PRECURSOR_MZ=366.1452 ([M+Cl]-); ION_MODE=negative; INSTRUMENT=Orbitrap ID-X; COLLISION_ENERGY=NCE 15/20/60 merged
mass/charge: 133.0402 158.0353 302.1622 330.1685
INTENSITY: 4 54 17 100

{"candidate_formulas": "C15H21N7O2 (+0.4 ppm), C20H23F2NO (+3.1 ppm), C10H21F4N7O (+4.3 ppm); 14 CHNOPSFCl formulas within 5 ppm", "formula": "C15H21N7O2", "fragments": "330.1685 C15H20N7O2-, 133.0402 C7H5N2O-", "neutral_losses": "ClH (hydrogen chloride) to 330.1685", "smiles": "CC(O)CN1CCN(C(=O)Nc2ccc(-n3cnnn3)cc2)CC1"}
